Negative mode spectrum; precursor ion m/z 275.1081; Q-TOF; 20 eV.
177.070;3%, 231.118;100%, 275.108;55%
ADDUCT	[M-H]-
FORMULA	C11H20N2O4S
PRECURSOR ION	C11H19N2O4S-
FRAGMENTS	231.118 C10H19N2O2S-, 177.070 C6H13N2O2S-
NAME	1-[(3-methylpiperidin-1-yl)sulfonyl]pyrrolidine-3-carboxylic acid
SMILES	CC1CCCN(S(=O)(=O)N2CCC(C(=O)O)C2)C1
